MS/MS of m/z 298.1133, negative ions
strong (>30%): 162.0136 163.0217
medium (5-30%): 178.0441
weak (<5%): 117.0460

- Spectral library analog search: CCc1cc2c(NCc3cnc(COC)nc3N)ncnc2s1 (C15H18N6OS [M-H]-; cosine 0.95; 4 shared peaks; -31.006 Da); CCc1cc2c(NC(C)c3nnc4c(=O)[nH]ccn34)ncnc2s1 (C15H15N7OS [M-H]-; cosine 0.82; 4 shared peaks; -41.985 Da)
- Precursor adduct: [M-H]-
- Deduce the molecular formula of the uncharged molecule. C15H17N5S
- Assign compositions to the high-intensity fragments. 178.0441 C8H8N3S-; 163.0217 C7H5N3S-; 162.0136 C7H4N3S-
- Notes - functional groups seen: thiophene, pyrazole, pyrimidine
- What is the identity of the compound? N-{6-ethylthieno[2,3-d]pyrimidin-4-yl}-4,5,6,7-tetrahydro-1H-indazol-7-amine
- Which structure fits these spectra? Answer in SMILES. C(C)c1cc2c(NC3CCCc4cn[nH]c43)ncnc2s1
- Instrument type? Bruker timsTOF Pro 2
- CE: 60 eV
- Collision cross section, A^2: 183.1
